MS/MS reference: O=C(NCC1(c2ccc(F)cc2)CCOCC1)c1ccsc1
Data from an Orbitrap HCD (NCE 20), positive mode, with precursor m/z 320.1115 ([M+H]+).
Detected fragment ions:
strong (>30%): 110.9893 320.1114
medium (5-30%): 128.0159 147.0598 175.0914
weak (<5%): 109.0443 140.0160
